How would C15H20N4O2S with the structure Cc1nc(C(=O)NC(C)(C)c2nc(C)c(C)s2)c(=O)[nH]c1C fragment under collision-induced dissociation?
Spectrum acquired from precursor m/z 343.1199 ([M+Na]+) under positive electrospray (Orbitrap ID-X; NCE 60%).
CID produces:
strong (>30%): 79.0210 154.0680 [C8H12NS+] 218.0749
